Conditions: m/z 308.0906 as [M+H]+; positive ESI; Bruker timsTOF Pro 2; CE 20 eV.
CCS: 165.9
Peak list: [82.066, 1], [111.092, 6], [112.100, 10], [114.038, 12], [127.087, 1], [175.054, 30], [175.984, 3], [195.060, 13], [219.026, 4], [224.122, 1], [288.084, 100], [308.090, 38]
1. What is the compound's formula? C11H18FN3O2S2
2. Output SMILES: Cc1nc(C)c(S(=O)(=O)N2CCNCC(C)(F)C2)s1
3. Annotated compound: 1-[(2,4-dimethyl-1,3-thiazol-5-yl)sulfonyl]-6-fluoro-6-methyl-1,4-diazepane
